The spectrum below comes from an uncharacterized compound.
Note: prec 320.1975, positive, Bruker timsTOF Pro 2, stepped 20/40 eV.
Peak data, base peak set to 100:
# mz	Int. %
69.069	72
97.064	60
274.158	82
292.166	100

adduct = [M+H]+
formula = C17H25N3O3
smiles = CCOC(=O)c1cnn(C2CCN(C(=O)C3(C)CCC3)CC2)c1
